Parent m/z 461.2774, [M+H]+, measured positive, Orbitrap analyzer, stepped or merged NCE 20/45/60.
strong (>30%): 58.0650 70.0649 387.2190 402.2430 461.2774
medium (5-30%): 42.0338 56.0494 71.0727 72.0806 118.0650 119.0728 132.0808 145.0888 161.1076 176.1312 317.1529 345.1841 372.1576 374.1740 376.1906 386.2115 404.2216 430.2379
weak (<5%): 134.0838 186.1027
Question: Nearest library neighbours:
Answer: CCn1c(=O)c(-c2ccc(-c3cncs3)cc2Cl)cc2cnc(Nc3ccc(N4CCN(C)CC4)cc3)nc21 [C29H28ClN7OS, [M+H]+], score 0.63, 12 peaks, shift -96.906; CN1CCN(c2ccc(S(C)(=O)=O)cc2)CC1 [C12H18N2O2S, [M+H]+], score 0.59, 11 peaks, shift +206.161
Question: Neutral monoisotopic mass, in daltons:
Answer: 460.2699
Question: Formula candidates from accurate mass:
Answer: C25H32N8O (+0.5 ppm), C24H36F4N2O2 (-2.5 ppm), C24H36N4O5 (+3.4 ppm), C24H44O4S2 (+4.4 ppm); 53 CHNOPSFCl formulas within 5 ppm
Question: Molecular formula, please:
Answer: C25H32N8O
Question: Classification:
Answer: Organoheterocyclic compounds > Diazinanes > Piperazines
Question: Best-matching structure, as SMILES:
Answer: n1(C)nc(C(=O)NC)c2c1-c1nc(Nc3ccc(N4CCN(C)CC4)cc3)ncc1CC2(C)C
Question: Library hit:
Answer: Milciclib
